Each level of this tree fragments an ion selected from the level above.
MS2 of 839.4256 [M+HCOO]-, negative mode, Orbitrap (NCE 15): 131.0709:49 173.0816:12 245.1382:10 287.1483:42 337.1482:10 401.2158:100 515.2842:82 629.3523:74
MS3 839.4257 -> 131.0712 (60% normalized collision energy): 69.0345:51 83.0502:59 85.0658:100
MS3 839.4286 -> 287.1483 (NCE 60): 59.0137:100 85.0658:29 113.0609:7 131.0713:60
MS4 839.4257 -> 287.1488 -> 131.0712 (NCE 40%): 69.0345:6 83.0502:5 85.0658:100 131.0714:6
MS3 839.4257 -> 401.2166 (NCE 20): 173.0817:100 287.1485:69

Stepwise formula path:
C39H67O19- -(C33H56O16)-> C6H11O3-
C39H67O19- -(C25H44O13)-> C14H23O6- -(C8H12O3)-> C6H11O3-
C39H67O19- -(C19H34O11)-> C20H33O8-
Question: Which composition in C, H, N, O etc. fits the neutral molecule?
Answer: C38H66O17
Question: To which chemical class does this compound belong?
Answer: Organic acids and derivatives > Carboxylic acids and derivatives > Hexacarboxylic acids and derivatives
Question: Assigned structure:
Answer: CC(CC)C(OC(=O)C(OC(=O)C(OC(=O)C(OC(C)=O)C(C)CC)C(C)CC)C(C)CC)C(=O)OC(C(=O)OCC(O)C(O)C(O)C(O)CO)C(C)CC
